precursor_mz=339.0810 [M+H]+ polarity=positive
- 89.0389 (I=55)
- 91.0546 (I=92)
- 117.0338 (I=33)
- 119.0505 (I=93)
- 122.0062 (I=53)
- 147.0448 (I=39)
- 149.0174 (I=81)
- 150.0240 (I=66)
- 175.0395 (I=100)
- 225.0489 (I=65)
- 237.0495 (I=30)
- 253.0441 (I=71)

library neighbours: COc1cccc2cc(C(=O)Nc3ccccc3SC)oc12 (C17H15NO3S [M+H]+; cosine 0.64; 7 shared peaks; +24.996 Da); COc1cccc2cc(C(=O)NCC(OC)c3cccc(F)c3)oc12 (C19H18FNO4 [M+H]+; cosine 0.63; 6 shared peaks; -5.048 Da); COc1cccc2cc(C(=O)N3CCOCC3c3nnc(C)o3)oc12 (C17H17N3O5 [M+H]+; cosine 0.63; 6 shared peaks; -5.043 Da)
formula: C18H14N2O3S
fragments: 119.0505 C8H7O+, 117.0338 C8H5O+, 91.0546 C7H7+, 89.0389 C7H5+
diagnostic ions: 91.0546 = benzyl/tropylium
rdbe: 13
smiles: COc1cccc(C=c2sc3nc4ccccc4n3c2=O)c1OC
instrument: Bruker timsTOF Pro 2
collision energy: 60 eV
ccs: 177.2
